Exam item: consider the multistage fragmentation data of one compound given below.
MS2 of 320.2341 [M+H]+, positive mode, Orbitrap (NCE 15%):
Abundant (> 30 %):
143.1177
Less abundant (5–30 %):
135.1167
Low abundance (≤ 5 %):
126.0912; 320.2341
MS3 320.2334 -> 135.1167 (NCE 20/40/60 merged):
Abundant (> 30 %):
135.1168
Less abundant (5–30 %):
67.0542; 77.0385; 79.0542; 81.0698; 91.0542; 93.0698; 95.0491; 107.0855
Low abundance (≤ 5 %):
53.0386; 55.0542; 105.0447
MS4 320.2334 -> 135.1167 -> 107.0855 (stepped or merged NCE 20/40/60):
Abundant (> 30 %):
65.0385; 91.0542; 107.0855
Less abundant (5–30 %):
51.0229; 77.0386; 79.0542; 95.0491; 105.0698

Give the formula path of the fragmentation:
C18H30N3O2+ -(C8H15N3O2)-> C10H15+ -(C2H4)-> C8H11+
Formula	C18H29N3O2
Class	N-acylpiperidines
Smiles	CC(=O)N1CCC(NC(=O)NC23CC4CC(CC(C4)C2)C3)CC1
